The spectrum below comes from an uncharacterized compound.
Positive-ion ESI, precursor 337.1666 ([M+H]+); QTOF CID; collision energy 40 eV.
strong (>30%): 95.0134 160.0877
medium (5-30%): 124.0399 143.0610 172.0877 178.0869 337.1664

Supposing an [M+H]+ ion, M works out to 337.1666 - 1.0073 = 336.1593 Da.
Accurate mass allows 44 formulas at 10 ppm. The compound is C19H20N4O2 (+2.1 ppm, 12 rings plus double bonds).
Observed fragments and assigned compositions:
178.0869 C10H12NO2+, loss of C9H9N3
172.0877 C10H10N3+, loss of C9H11NO2
160.0877 C9H10N3+, loss of C10H11NO2
143.0610 C9H7N2+, loss of C10H14N2O2
124.0399 C6H6NO2+, loss of C13H15N3
95.0134 C5H3O2+, loss of C14H18N4
Likely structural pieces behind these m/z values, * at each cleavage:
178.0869 *C1CCN(C(=O)c2ccco2)CC1
172.0877 *C(*)Nc1ncnc2ccc(C)cc12
160.0877 *Nc1ncnc2ccc(C)cc12
143.0610 *c1ncnc2ccc(C)cc12
Answer: C19H20N4O2, Cc1ccc2ncnc(NC3CCN(C(=O)c4ccco4)CC3)c2c1
